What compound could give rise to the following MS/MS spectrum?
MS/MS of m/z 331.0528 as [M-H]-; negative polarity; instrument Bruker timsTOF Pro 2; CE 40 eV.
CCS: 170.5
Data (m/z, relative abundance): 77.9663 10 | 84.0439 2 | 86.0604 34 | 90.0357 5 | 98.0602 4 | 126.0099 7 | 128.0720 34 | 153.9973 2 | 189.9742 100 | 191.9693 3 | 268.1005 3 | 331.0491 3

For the [M-H]- case the neutral comes to 331.0528 + 1.0073 = 332.0601 Da.
Accurate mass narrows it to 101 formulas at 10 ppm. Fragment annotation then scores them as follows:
C8H14F2N4O6S -0.4 ppm, 99%
C13H17ClN2O4S +1.0 ppm, 99%
C12H17N2O5PS +1.5 ppm, 99%
C11H16N4O4S2 -3.7 ppm, 99%
Tied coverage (C13H17ClN2O4S / C11H16N4O4S2). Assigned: C13H17ClN2O4S | +1.0 ppm | RDBE 6
MS2 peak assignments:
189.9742 C6H5ClNO2S-, loss of C7H11NO2
128.0720 C6H10NO2-, loss of C7H6ClNO2S
98.0602 C5H8NO-, loss of C8H8ClNO3S
90.0357 C6H4N-, loss of C7H12ClNO4S
86.0604 C4H8NO-, loss of C9H8ClNO3S
77.9663 NO2S-, loss of C13H16ClNO2
For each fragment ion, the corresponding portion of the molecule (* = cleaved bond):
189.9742 *NS(=O)(=O)c1ccccc1Cl
128.0720 *CC(=O)N1CCOCC1
86.0604 *N1CCOCC1
77.9663 *NS(*)(=O)=O
The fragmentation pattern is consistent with O=C(CCNS(=O)(=O)c1ccccc1Cl)N1CCOCC1, formula C13H17ClN2O4S.
